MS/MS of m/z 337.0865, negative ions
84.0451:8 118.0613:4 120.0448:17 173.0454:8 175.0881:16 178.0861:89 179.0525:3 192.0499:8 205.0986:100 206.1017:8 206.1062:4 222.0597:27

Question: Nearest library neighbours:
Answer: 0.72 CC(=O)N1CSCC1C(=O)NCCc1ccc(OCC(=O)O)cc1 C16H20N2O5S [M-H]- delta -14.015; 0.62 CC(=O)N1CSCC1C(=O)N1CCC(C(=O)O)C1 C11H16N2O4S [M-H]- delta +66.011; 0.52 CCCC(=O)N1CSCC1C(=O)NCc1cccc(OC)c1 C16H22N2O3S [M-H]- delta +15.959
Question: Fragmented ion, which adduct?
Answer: [M-H]-
Question: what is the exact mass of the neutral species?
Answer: 338.0936
Question: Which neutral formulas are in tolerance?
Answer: C9H17F3N2O8 (+0.2 ppm), C15H18N2O5S (+0.4 ppm), C14H16FN4O3P (-1.9 ppm), C8H15F5N6OS (-3.1 ppm), C12H19ClF4O4 (+8.8 ppm); 95 CHNOPSFCl formulas within 10 ppm
Question: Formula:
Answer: C15H18N2O5S
Question: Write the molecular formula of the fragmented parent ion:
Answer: C15H17N2O5S-
Question: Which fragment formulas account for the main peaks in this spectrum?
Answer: 222.0597 C11H12NO2S-, 205.0986 C11H13N2O2-, 178.0861 C10H12NO2-, 120.0448 C7H6NO-, 84.0451 C4H6NO-
Question: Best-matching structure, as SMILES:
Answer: COc1ccc(CNC(=O)C2CSCN2C(C)=O)cc1C(=O)O
Question: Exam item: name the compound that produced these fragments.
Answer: 5-{[(3-acetyl-1,3-thiazolidin-4-yl)formamido]methyl}-2-methoxybenzoic acid
Question: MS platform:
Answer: Bruker timsTOF Pro 2
Question: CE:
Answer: 40 eV
Question: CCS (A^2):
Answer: 197.0
